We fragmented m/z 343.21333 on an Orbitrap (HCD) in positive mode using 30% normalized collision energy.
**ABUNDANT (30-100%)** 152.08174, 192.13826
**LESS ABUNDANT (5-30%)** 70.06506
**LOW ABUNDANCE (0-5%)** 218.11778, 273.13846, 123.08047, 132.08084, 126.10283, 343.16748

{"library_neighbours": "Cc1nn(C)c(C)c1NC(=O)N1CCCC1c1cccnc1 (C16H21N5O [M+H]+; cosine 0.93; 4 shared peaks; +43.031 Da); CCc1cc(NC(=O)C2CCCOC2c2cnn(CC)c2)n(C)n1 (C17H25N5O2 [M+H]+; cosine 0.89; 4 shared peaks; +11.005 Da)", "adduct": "[M+H]+", "neutral_mass": "342.2056", "formula": "C19H26N4O2", "smiles": "C1(Cc2cccc(OC)c2)CCCN1C(=O)Nc1cc(CC)nn1C"}
